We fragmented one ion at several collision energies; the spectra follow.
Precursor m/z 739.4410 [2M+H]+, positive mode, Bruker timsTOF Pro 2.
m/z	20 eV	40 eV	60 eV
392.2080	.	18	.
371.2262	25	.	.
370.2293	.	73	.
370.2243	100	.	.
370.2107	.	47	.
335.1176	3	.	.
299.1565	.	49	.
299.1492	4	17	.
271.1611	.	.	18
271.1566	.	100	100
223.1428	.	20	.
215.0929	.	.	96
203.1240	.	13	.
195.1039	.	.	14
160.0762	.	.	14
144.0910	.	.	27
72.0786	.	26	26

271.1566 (C15H19N4O+) becomes the base peak at high energy, while 370.2243 (C20H28N5O2+) holds that role at low energy.
{"fragments": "370.2243 C20H28N5O2+, 299.1492 C16H19N4O2+, 271.1566 C15H19N4O+, 215.0929 C11H11N4O+, 160.0762 C10H10NO+", "formula": "C20H27N5O2", "smiles": "CC(C)(C)n1cc(C(=O)NC(Cc2ccccc2)C(=O)N2CCCC2)nn1"}
